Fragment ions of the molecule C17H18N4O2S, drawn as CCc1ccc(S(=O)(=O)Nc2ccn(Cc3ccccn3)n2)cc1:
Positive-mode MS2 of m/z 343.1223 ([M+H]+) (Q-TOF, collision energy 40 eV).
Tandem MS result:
92.0498	31	C6H6N+
93.0575	100	C6H7N+
96.0560	12	C4H6N3+
105.0703	2	C8H9+
131.0605	7
157.0639	5
173.0823	10	C9H9N4+
174.0904	31
